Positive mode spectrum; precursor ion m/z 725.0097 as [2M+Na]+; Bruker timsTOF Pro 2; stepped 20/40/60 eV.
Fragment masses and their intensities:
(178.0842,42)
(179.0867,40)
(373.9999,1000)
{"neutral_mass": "351.0099", "formula": "C13H15Cl2NO4S", "rdbe": "6", "smiles": "O=C(O)CCN(CC1CCCO1)C(=O)c1cc(Cl)sc1Cl"}
